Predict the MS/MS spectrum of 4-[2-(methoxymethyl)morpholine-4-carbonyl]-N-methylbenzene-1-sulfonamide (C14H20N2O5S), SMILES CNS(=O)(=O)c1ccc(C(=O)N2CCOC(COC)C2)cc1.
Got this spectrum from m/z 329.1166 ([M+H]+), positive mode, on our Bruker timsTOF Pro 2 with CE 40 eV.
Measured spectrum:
tall	134.0608 [C8H8NO+] 198.0230 [C8H8NO3S+]
medium	106.0658 [C7H8N+] 121.0293
short	77.0394 [C6H5+] 79.0552 [C6H7+] 93.0339 122.0606 [C7H8NO+] 242.0489 [C10H12NO4S+]
Collision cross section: 177.3
